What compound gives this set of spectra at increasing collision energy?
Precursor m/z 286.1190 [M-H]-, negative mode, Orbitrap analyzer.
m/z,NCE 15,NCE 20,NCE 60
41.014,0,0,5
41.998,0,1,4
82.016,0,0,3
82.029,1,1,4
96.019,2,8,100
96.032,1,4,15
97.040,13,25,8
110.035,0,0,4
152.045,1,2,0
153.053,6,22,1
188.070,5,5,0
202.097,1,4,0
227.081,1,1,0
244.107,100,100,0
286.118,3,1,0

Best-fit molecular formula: C15H17N3O3
Assigned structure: o1nc(NC(=O)C(Cc2ccccc2)NC(C)=O)cc1C
